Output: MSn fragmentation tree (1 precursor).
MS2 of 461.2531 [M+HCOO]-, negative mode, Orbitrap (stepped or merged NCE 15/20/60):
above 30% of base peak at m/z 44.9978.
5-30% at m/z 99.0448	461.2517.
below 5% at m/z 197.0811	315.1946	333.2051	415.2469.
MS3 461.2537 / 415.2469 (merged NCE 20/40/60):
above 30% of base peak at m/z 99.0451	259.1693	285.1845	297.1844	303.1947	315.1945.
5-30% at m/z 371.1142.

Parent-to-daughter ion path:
C26H37O7-, minus CH2O2 gives C25H35O5-
- Assigned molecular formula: C25H36O5
- Compound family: Diterpenoids
- SMILES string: CC(C)=CCCC1(C)C=CC(OC(=O)C=C(C)C)C(C)(O)C=CC(=O)C(CO)=CC1
- Give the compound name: vibsanin B
- Most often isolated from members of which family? Adoxaceae
